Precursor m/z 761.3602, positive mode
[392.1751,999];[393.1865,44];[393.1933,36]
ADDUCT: [2M+Na]+
FORMULA: C21H24FN3O2
INSTRUMENT: Bruker timsTOF Pro 2
COLLISION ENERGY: 60 eV
CCS: 265.4
